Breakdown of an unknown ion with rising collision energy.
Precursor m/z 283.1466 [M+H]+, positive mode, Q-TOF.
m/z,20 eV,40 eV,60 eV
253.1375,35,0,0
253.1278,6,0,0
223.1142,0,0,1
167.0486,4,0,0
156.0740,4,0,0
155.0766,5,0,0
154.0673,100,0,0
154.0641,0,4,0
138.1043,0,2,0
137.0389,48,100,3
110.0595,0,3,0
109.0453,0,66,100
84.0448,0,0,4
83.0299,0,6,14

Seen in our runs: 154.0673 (C8H9FNO+) tops the low-energy scan, 109.0453 (C7H6F+) tops the high-energy scan.
fragments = 253.1375 C13H18FN2O2+, 154.0673 C8H9FNO+, 109.0453 C7H6F+, 83.0299 C5H4F+
formula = C14H19FN2O3
smiles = CC(C)CNC(=O)NCc1cc(F)cc2c1OCOC2
